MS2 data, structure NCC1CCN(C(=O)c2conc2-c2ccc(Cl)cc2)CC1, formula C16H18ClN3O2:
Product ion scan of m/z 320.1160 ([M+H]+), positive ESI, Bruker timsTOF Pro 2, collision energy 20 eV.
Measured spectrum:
strong (>30%): 98.097 206.000 303.090 320.117
medium (5-30%): 115.124 178.006
weak (<5%): 96.082 141.103 208.017
Collision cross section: 171.6
